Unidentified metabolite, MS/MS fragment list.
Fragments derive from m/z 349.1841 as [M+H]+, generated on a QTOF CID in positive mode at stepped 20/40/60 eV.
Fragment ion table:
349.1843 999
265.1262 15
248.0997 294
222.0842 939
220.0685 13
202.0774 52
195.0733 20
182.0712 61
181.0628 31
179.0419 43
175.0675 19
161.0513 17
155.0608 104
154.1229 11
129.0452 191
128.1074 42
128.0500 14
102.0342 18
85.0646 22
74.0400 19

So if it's [M+H]+, the molecule itself is 349.1841 - 1.0073 = 348.1768 Da.
Neutral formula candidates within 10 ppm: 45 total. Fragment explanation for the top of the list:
C13H20N10O2 -0.7 ppm, 99%
C18H22F2N4O +1.9 ppm, 100%
C10H26F2N6O3S +3.8 ppm, 76%
C21H21FN4 +5.2 ppm, 97%
C14H29N4O2PS +5.6 ppm, 77%
C13H20N10O2 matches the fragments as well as C18H22F2N4O; still, the formula is C18H22F2N4O (+1.9 ppm, RDBE 9).
Given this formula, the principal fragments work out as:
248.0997 C13H12F2N3+, loss of C5H11NO
222.0842 C11H10F2N3+, loss of C7H13NO
202.0774 C11H9FN3+, loss of C7H14FNO
182.0712 C11H8N3+, loss of C7H15F2NO
179.0419 C9H5F2N2+, loss of C9H18N2O
155.0608 C10H7N2+, loss of C8H16F2N2O
129.0452 C8H5N2+, loss of C10H18F2N2O
128.1074 C7H14NO+, loss of C11H9F2N3
Putative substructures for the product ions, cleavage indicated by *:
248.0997 *CCN(CC*)c1nc(C(F)F)nc2ccccc12
179.0419 *c1nc(C(F)F)nc2ccccc12
129.0452 *c1nc(*)c2ccccc2n1
The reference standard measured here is 2-(difluoromethyl)-4-{4-[(oxolan-2-yl)methyl]piperazin-1-yl}quinazoline, C18H22F2N4O, FC(F)c1nc(N2CCN(CC3CCCO3)CC2)c2ccccc2n1.
